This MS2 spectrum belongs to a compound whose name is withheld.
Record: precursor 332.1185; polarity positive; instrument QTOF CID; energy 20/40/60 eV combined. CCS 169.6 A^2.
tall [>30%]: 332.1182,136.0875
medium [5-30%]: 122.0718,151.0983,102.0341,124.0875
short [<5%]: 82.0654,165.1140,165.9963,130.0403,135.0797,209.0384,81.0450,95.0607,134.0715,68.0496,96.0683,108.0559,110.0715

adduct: [M+H]+
formula: C15H17N5O2S
smiles: Cn1c(CN(C)S(=O)(=O)c2ccccc2C#N)nnc1C1CC1
